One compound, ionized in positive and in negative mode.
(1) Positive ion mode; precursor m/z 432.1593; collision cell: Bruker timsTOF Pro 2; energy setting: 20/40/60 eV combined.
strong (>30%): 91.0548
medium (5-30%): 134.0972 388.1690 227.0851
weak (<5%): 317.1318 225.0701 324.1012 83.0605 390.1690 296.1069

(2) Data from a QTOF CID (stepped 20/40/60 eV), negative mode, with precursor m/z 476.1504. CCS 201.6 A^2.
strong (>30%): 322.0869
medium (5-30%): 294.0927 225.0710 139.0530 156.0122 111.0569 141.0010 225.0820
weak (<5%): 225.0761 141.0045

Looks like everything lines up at 431.1520 from 432.1593 as [M+H]+, 431.1522 from 476.1504 as [M+HCOO]- neutral.
{"formula": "C21H25N3O5S", "fragments": "from the [M+H]+ precursor, 388.1690 C20H26N3O3S+, 227.0851 C10H15N2O2S+, 134.0972 C9H12N+, 91.0548 C7H7+", "smiles": "CC(NC(=O)OCc1ccccc1)C(=O)N1CCN(S(=O)(=O)c2ccccc2)CC1", "name": "benzyl N-{1-[4-(benzenesulfonyl)piperazin-1-yl]-1-oxopropan-2-yl}carbamate"}
